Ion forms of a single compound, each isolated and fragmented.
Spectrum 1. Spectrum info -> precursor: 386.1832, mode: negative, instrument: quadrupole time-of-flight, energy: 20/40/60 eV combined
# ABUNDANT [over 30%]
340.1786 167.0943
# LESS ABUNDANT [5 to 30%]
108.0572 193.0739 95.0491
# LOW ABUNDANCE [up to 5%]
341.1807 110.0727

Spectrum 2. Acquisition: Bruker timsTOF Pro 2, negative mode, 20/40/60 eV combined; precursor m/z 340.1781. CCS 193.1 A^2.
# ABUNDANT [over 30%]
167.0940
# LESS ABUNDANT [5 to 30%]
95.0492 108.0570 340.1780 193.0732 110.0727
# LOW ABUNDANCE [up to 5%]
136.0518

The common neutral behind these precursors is 341.1850 from 386.1832 as [M+HCOO]-; 341.1854 from 340.1781 as [M-H]-.
Question: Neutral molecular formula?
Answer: C18H23N5O2
Question: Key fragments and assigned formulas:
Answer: from the [M+HCOO]- precursor, 340.1786 C18H22N5O2-, 193.0739 C8H9N4O2-, 167.0943 C7H11N4O-, 110.0727 C5H8N3-, 108.0572 C5H6N3-
Question: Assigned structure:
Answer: CNC(=O)Cn1nc(NC(=O)NC2CCCc3ccccc32)cc1C
Question: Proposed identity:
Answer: N-methyl-2-[5-methyl-3-({[(1R)-1,2,3,4-tetrahydronaphthalen-1-yl]carbamoyl}amino)-1H-pyrazol-1-yl]acetamide
